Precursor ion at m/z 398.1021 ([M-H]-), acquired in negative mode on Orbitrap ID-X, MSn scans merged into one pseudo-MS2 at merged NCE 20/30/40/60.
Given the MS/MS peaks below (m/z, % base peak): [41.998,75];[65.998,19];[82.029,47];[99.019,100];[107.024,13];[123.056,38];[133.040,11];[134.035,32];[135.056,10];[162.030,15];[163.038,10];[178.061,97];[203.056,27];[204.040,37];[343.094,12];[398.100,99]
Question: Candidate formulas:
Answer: C11H22ClN7O5S (+0.5 ppm), C19H18ClN5O3 (-1.1 ppm), C16H21N3O7S (-1.6 ppm), C12H24ClF2NO9 (-3.5 ppm), C17H17N7O3S (-5.0 ppm); 80 CHNOPSFCl formulas within 5 ppm
Question: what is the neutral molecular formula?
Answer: C19H18ClN5O3
Question: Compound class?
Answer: Organoheterocyclic compounds > Indoles and derivatives > Indoles
Question: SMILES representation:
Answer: Cc1nn(CC(=O)NCCc2c[nH]c3ccc(Cl)cc23)c(=O)c2noc(C)c12
Question: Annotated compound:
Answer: N-[2-(5-CHLORO-1H-INDOL-3-YL)ETHYL]-2-{3,4-DIMETHYL-7-OXO-6H,7H-[1,2]OXAZOLO[3,4-D]PYRIDAZIN-6-YL}ACETAMIDE
